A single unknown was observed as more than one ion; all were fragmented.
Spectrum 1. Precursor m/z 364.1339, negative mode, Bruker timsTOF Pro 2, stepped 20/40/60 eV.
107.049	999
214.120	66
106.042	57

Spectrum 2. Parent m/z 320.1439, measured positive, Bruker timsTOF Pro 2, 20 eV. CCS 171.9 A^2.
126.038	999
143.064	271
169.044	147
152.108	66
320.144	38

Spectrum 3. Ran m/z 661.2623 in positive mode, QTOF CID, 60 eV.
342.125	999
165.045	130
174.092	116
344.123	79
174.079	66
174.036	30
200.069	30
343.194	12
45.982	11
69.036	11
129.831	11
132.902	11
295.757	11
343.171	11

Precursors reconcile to 319.1357 from 364.1339 as [M+HCOO]-, 319.1366 from 320.1439 as [M+H]+, 319.1365 from 661.2623 as [2M+Na]+.
Formula	C16H21N3O2S
Fragments	from the [M+H]+ precursor, 169.044 C7H9N2OS+; 152.108 C9H14NO+; 143.064 C6H11N2S+; 126.038 C6H8NS+
Smiles	Cc1nc(C(C)NC(=O)NCCOc2ccccc2C)cs1
